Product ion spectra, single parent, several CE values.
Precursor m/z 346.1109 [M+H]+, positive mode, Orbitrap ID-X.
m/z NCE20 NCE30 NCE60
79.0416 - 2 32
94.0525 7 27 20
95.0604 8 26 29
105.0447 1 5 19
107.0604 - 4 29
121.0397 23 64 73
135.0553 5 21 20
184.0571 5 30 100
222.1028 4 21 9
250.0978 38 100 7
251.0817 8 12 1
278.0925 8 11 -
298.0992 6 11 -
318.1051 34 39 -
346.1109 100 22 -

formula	C16H13F2N5O2
name	1-[4-(difluoromethoxy)phenyl]-5-methyl-N-(3-pyridinyl)-1H-1,2,3-triazole-4-carboxamide
smiles	C(F)(F)Oc1ccc(-n2nnc(C(=O)Nc3cccnc3)c2C)cc1
